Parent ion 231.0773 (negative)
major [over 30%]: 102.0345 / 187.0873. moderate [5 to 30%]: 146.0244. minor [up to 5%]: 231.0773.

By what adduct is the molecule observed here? [M-H]-. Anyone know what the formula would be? C12H12N2O3. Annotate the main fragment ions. 187.0873 C11H11N2O-. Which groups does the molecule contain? carboxylic acid, benzene ring. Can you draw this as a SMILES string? CC(C)n1nc(C(=O)O)c2ccccc2c1=O. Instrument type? Orbitrap ID-X. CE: NCE 15%.
